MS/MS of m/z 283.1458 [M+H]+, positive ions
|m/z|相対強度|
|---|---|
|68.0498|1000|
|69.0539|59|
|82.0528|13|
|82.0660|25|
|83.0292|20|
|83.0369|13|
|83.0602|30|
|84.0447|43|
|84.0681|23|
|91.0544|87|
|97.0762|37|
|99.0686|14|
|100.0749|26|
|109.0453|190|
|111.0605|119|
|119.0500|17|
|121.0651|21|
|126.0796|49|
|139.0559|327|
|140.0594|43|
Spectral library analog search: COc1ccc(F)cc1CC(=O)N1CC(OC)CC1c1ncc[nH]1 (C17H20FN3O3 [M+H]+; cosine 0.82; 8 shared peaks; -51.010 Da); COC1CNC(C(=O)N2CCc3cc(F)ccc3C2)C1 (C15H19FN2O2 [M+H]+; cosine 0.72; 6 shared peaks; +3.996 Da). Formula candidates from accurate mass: C15H23O3P (+0.2 ppm), C14H19FN2O3 (+2.0 ppm), C10H18N8S (+3.6 ppm), C14H22N2O2S (-5.9 ppm); 24 CHNOPSFCl formulas within 10 ppm. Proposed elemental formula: C14H19FN2O3. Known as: 2-(2-fluoro-5-methylphenoxy)-N-(4-methoxypyrrolidin-3-yl)acetamide. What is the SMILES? COC1CNCC1NC(=O)COc1cc(C)ccc1F. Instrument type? Bruker timsTOF Pro 2. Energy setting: 40 eV. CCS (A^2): 168.4.
